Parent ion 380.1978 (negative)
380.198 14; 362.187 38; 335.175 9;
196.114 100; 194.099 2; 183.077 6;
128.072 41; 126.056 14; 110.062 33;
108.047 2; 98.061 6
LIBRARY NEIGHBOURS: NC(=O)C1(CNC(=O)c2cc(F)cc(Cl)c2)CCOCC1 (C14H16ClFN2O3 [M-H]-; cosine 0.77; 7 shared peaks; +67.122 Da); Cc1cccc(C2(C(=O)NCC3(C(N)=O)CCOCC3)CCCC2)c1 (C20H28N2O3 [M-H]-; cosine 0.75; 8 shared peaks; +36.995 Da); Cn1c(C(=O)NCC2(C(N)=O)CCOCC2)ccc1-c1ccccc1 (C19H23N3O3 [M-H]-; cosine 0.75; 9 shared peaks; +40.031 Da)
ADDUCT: [M-H]-
NEUTRAL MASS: 381.2052
FORMULA: C22H27N3O3
FRAGMENTS: 362.187 C22H24N3O2-; 196.114 C14H14N-; 128.072 C6H10NO2-
GROUPS: amide, benzene ring, pyridine
SMILES: C1CC(CNC(=O)c2c3c(nc4ccc(C)cc24)CCCC3)(C(N)=O)CCO1
NAME: N-[(4-carbamoyloxan-4-yl)methyl]-7-methyl-1,2,3,4-tetrahydroacridine-9-carboxamide
INSTRUMENT: Bruker timsTOF Pro 2
COLLISION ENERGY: 40 eV
CCS: 197.4
